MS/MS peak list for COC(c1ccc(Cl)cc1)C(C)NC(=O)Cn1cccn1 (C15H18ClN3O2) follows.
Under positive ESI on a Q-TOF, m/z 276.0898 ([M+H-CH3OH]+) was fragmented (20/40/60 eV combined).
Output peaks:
intense (> 30 %): 81.0451, 168.0580, 276.0904
moderate (5–30 %): 77.0391, 103.0548, 115.0547, 116.0623, 139.0312, 144.0812, 145.0886, 151.0315, 180.0582, 190.0426
faint (≤ 5 %): 109.0403
CCS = 163.3
